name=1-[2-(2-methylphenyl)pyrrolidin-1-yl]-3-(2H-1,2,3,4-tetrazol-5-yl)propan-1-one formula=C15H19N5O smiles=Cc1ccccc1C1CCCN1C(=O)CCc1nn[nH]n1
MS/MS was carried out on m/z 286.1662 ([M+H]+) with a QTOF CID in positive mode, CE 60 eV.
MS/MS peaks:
n | M/Z | RA
1 | 105.070 | 100.0
2 | 129.070 | 70.9
3 | 115.055 | 65.1
4 | 130.078 | 51.3
5 | 91.054 | 49.0
6 | 128.062 | 43.3
7 | 117.070 | 23.2
8 | 103.055 | 19.6
9 | 77.039 | 18.0
10 | 145.102 | 14.9
11 | 79.055 | 13.4
12 | 127.054 | 10.9
